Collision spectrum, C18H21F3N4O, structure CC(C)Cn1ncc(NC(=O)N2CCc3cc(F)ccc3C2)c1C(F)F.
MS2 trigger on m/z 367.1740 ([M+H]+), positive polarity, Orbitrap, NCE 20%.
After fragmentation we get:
dominant (30-100%) at m/z 347.1672.
intermediate (5-30%) at m/z 135.0604 150.0713 152.0870 216.0944 291.1054 327.1614 367.1731.
